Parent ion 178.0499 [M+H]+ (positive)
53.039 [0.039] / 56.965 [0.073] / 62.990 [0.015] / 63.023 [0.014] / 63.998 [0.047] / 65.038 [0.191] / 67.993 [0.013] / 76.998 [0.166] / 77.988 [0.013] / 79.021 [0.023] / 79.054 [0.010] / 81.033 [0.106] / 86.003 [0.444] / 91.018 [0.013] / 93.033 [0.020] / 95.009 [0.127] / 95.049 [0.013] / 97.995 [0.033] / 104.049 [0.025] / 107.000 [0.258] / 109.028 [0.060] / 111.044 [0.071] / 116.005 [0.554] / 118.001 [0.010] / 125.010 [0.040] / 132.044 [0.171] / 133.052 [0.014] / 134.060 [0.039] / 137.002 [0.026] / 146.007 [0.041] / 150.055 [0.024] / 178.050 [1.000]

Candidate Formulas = C9H7NO3 (+0.2 ppm), C7H9F2NS (+1.4 ppm)
Formula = C9H7NO3
Precursor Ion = C9H8NO3+
Fragments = 134.060 C8H8NO+; 132.044 C8H6NO+
Neutral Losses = CO2 (carbon dioxide) to 134.060, CH2O2 (formic acid (or H2O + CO)) to 132.044
Smiles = c12cc(C(=O)O)ccc1oc(C)n2
Instrument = Orbitrap ID-X
Collision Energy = stepped or merged NCE 20/45/60
